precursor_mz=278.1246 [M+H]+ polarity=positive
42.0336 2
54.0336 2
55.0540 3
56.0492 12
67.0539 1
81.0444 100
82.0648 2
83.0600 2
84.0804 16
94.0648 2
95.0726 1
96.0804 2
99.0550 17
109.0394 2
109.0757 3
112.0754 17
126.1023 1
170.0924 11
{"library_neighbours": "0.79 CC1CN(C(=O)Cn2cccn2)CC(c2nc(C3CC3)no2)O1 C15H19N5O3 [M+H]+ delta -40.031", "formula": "C12H15N5O3", "groups": "amide; piperidine; pyrazole", "smiles": "n1ccc(CC(=O)N2CCC(c3n[nH]c(=O)o3)CC2)[nH]1", "instrument": "Orbitrap ID-X", "collision_energy": "60% (normalized)"}
